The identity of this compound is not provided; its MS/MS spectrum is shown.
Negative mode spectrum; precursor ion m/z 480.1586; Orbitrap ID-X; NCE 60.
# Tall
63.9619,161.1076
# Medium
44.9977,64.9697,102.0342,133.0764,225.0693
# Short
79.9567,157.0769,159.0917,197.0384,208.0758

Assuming [M+HCOO]-, what neutral mass results? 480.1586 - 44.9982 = 435.1604 Da.
For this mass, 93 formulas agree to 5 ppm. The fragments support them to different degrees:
C18H26N7O2PS -0.5 ppm, 99%
C17H22FN9O2S +0.6 ppm, 99%
C19H26ClN7OS -0.9 ppm, 99%
C14H23F2N9O3S -2.0 ppm, 99%
C24H25N3O3S -2.9 ppm, 100%
C24H25N3O3S and C18H26N7O2PS tie on the fragments. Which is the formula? C24H25N3O3S (-2.9 ppm, RDBE 14).
Observed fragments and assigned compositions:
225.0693 C10H13N2O2S-, loss of C15H13NO3
161.1076 C10H13N2-, loss of C15H13NO5S
133.0764 C8H9N2-, loss of C17H17NO5S
64.9697 HO2S-, loss of C25H25N3O3
63.9619 O2S-, loss of C25H26N3O3
Structural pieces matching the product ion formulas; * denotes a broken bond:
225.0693 *Nc1cc(N2CCCS2(=O)=O)ccc1C
Formula C24H25N3O3S - structure Cc1ccc(N2CCCS2(=O)=O)cc1NC(=O)NC(c1ccccc1)c1ccccc1.
